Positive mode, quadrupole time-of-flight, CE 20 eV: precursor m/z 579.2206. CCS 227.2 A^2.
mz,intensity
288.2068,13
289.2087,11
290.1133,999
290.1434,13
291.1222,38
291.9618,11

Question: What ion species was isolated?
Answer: [2M+H]+
Question: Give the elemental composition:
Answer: C14H15N3O4
